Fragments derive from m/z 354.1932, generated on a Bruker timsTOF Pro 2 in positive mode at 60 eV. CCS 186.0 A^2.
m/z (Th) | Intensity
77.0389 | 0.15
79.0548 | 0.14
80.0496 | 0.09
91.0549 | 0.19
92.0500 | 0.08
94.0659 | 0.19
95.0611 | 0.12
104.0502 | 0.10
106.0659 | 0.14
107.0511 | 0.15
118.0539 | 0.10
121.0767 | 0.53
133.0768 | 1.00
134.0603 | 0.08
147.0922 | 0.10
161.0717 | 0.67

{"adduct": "[M+H]+", "formula": "C19H23N5O2", "diagnostic_ions": "77.0389 = phenyl", "rdbe": "11", "smiles": "Cc1ccc2oc(NCC3CCC(=O)N(C)C3c3cnn(C)c3)nc2c1"}
